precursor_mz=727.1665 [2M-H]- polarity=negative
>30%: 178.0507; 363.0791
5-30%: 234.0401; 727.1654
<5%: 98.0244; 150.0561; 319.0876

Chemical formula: C17H14F2N2O5
Formula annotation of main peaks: 178.0507 C9H8NO3-
Give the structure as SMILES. O=C(O)c1ccc(CNC(=O)C2CC(=O)N(c3ccc(F)cc3F)C2)o1
Instrument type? Bruker timsTOF Pro 2
Collision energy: 20/40/60 eV combined
Collision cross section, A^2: 261.9
